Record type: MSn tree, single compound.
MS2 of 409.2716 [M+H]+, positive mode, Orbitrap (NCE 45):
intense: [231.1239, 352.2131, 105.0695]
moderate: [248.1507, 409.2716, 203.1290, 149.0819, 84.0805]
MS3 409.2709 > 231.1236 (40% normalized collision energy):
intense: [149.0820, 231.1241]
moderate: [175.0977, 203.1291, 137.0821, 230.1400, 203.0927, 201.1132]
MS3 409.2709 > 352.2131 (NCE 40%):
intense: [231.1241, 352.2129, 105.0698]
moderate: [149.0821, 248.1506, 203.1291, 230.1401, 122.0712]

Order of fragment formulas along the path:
C23H33N6O+ -(C11H18N2)-> C12H15N4O+
C23H33N6O+ -(C3H7N)-> C20H26N5O+
Question: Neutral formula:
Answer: C23H32N6O
Question: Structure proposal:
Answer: CC(NC(=O)C1CCN(c2cncnc2N2CCN(C)CC2)CC1)c1ccccc1
